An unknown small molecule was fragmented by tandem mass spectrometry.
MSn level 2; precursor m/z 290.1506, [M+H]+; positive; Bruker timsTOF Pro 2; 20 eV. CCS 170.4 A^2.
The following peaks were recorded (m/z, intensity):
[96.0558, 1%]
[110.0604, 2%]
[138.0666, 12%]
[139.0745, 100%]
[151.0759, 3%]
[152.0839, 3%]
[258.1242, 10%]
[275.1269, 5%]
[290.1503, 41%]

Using [M+H]+, the arithmetic 290.1506 - 1.0073 gives 289.1433 Da for M.
Mass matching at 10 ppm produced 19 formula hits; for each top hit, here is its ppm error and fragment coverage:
C8H19N9OS 0.0 ppm, 100%
C12H20FN3O4 -1.6 ppm, 100%
C15H19N3O3 +2.4 ppm, 100%
C13H24NO4P -3.4 ppm, 100%
Candidate C15H19N3O3 preferred (+2.4 ppm, RDBE 8); candidates such as C8H19N9OS achieve the same coverage only with more heteroatom kinds.
What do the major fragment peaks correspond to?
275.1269 C14H17N3O3+, loss of a methyl radical (CH3)
258.1242 C14H16N3O2+, loss of methanol (CH4O)
139.0745 C8H11O2+, loss of C7H9N3O
138.0666 C6H8N3O+, loss of C9H12O2
Parts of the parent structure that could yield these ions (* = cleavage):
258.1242 *c1cc(C)c(OCc2nnc3n2CCOC3)c(C)c1
138.0666 *Cc1nnc2n1CCOC2
The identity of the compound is COc1cc(C)c(OCc2nnc3n2CCOC3)c(C)c1, formula C15H19N3O3.
